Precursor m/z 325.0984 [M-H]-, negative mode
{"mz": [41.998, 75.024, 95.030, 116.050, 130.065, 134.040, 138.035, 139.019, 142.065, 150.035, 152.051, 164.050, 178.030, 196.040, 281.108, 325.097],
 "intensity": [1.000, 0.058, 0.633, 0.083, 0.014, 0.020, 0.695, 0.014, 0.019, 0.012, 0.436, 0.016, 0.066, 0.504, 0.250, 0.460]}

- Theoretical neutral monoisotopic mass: 326.1067
- Which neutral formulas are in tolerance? C21H14N2O2 (+0.5 ppm), C18H15FN2O3 (-3.0 ppm), C11H20F5O3P (-4.1 ppm); 31 CHNOPSFCl formulas within 5 ppm
- Suggest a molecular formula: C18H15FN2O3
- Diagnostic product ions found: 41.998 = cyanate
- Canonical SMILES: O=C(NC(Cc1c[nH]c2ccccc12)C(=O)O)c1ccc(F)cc1
- Instrument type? Orbitrap ID-X, MSn scans merged into one pseudo-MS2
- Collision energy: NCE 20/30/40/60 merged
